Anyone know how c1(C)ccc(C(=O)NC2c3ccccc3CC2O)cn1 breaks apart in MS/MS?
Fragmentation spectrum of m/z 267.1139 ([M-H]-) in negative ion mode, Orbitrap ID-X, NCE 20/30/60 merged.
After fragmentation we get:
| m/z | rel. int. | ion |
|---|---|---|
| 41.9981 | 44 | CNO- |
| 92.0502 | 36 | C6H6N- |
| 118.0661 | 37 | C8H8N- |
| 135.0564 | 43 | C7H7N2O- |
| 146.0608 | 16 | C9H8NO- |
| 239.1186 | 51 | C15H15N2O- |
| 249.1030 | 95 | C16H13N2O- |
| 267.1131 | 100 | C16H15N2O2- |
